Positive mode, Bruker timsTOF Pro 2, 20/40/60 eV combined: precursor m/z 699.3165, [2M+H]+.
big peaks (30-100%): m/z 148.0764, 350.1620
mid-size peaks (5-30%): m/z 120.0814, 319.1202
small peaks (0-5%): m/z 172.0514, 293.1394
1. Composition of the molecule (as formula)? C19H19N5O2
2. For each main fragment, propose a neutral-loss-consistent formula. 350.1620 C19H20N5O2+; 319.1202 C18H15N4O2+; 148.0764 C9H10NO+; 120.0814 C8H10N+
3. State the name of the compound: N-methyl-N-{[4-(methylcarbamoyl)phenyl]methyl}-2-phenyl-2H-1,2,3-triazole-4-carboxamide
4. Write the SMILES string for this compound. CNC(=O)c1ccc(CN(C)C(=O)c2cnn(-c3ccccc3)n2)cc1
